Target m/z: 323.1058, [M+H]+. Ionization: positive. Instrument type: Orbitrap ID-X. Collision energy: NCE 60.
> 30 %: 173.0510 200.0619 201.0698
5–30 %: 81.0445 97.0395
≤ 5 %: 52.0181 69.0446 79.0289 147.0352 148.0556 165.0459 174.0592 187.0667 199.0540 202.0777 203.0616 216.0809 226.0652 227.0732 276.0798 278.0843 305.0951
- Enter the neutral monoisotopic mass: 322.0978
- Formula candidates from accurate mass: C14H20ClFO5 (+0.6 ppm), C16H11FN6O (+2.1 ppm), C23H14O2 (-2.7 ppm), C11H21ClF2O6 (-2.9 ppm); 38 CHNOPSFCl formulas within 5 ppm
- Molecular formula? C16H11FN6O
- Interpreted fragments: 200.0619 C11H7FN3+; 81.0445 C4H5N2+; 79.0289 C4H3N2+
- Compound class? Diazanaphthalenes / Benzodiazines
- Anyone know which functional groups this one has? amide; benzene ring; aryl fluoride
- Structural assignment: O=C(NNc1nc2cc(F)ccc2n2cccc12)c1cnccn1
